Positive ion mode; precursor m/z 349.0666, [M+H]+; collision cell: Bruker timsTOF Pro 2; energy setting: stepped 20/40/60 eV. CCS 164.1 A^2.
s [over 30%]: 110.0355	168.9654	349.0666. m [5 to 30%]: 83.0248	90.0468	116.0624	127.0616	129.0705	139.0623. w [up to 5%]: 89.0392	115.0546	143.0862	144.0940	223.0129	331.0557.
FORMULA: C15H17BrN4O
GROUPS: amide; benzene ring; pyrrolidine; aryl bromide
SMILES: Cn1cnc(C(=O)N2CCCC2Cc2ccc(Br)cc2)n1
NAME: 3-{2-[(4-bromophenyl)methyl]pyrrolidine-1-carbonyl}-1-methyl-1H-1,2,4-triazole
